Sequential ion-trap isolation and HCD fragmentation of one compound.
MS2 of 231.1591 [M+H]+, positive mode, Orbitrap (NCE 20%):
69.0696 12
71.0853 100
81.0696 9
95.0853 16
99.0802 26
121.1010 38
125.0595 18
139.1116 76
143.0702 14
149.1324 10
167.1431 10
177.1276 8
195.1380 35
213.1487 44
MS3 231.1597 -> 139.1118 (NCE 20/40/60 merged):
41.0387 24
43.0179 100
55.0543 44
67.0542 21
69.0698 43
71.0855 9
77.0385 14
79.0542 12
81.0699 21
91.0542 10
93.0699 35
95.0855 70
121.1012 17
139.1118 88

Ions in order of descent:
C12H23O4+ -(C3H8O3)-> C9H15O+
Molecular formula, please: C12H22O4
Based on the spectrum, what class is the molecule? Organoheterocyclic compounds / Oxolanes
Compound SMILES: C(=O)(O)C(C)C1CCC(C(C)C(O)CC)O1
